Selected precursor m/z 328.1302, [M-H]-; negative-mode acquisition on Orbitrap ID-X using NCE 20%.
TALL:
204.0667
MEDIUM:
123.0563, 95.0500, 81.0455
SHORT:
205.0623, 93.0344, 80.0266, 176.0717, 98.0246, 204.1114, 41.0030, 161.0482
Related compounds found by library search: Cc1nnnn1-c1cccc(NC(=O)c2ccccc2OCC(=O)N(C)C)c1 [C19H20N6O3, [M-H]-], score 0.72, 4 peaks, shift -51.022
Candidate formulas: C17H19N3O4 (-0.2 ppm), C9H23N5O6S (+1.7 ppm), C13H26F2NO2PS (-4.6 ppm); 22 CHNOPSFCl formulas within 5 ppm
Determine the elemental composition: C17H19N3O4
Lost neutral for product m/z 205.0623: C7H9NO
Structure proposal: COc1ccc(NC(=O)CCC(=O)NN=Cc2ccc(C)o2)cc1
